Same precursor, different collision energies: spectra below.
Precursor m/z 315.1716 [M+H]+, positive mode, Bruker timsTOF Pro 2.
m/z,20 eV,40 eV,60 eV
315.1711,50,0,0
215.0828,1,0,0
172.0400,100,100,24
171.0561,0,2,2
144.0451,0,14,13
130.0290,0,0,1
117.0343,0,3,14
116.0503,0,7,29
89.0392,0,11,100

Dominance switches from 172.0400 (C10H6NO2+) to 89.0392 (C7H5+) across the collision energy range.
Annotated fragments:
172.0400 C10H6NO2+; 144.0451 C9H6NO+; 117.0343 C8H5O+; 116.0503 C8H6N+; 89.0392 C7H5+
What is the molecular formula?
C18H22N2O3
Predicted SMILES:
CC(C)CC1COCCN1C(=O)c1ccc(-c2cnco2)cc1
